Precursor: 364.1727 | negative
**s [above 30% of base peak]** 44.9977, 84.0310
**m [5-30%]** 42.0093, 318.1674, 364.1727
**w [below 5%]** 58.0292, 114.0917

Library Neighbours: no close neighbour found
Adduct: [M+HCOO]-
Formula: C14H21N7O2
Fragments: 318.1674 C14H20N7O2-; 84.0310 CH2N5-; 58.0292 C2H4NO-
Groups: amide, benzene ring
Smiles: C(C)(C)(C)NC(=O)COc1ccc(CNn2nnnc2N)cc1
Instrument: Orbitrap ID-X
Collision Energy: stepped or merged NCE 15/20/60
